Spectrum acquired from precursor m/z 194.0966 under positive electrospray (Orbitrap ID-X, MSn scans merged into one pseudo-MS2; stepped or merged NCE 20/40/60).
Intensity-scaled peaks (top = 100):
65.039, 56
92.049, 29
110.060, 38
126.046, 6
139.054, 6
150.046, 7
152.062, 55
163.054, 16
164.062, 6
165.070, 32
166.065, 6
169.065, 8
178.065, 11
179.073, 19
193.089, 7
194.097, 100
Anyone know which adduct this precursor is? [M+H]+
Calculate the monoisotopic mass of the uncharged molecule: 193.0891
State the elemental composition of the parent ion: C14H12N+
Formula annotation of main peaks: 179.073 C13H9N+, 163.054 C13H7+, 92.049 C6H6N+
Peak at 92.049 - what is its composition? C6H6N+
NEUTRAL_LOSSES: CH3 (a methyl radical) to 179.073
Top-ranked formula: C14H11N
What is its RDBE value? 10
What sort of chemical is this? Methylpyridines
What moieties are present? benzene ring, pyridine, alkyne
SMILES: Cc1cccc(C#Cc2ccccc2)n1
Which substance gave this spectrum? MPEP
